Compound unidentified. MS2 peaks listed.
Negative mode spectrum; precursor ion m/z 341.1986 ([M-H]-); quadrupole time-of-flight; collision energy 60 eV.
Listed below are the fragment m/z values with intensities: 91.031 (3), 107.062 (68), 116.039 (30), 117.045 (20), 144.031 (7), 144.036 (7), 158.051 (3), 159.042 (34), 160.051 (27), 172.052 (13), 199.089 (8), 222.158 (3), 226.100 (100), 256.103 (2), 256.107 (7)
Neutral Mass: 342.2056
Precursor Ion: C19H25N4O2-
Fragments: 226.100 C13H12N3O-; 199.089 C12H11N2O-; 172.052 C9H6N3O-; 160.051 C8H6N3O-; 117.045 C7H5N2-; 116.039 C7H4N2-; 107.062 C6H7N2-
Formula: C19H26N4O2
Rdbe: 9
Groups: tertiary amine; aniline nitrogen; benzene ring; piperidine; pyrimidine
Smiles: C1COCCC1(CNc1nc2ccccc2c(=O)[nH]1)N1CCCCC1
